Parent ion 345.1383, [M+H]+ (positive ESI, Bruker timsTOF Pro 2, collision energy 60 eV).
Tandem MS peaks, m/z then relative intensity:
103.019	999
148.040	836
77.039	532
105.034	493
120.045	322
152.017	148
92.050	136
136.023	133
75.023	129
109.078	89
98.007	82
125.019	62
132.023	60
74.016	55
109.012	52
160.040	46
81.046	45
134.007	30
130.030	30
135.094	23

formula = C17H20N4O2S
smiles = CCn1cc(C2CSCCN2C(=O)c2ccc(C(N)=O)cc2)cn1
